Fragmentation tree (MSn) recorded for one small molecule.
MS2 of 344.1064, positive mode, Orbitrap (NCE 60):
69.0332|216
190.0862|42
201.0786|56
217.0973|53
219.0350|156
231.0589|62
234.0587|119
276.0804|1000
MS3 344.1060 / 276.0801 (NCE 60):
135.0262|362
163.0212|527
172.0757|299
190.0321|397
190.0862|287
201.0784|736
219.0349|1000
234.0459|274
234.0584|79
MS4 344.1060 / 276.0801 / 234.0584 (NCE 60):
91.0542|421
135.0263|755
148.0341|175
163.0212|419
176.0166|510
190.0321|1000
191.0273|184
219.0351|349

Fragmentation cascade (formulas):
C17H18N3O3S+, minus C4H4O gives C13H14N3O2S+, minus CH2N2 gives C12H12NO2S+
{"adduct": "[M+H]+", "formula": "C17H17N3O3S", "smiles": "Cc1sc(NC(=O)C2CC2)nc1-c1ccc2c(c1)N(C)C(=O)CO2"}
